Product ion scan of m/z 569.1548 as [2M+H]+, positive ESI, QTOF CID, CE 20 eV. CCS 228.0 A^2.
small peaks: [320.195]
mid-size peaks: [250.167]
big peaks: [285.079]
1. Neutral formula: C13H14ClFN2O2
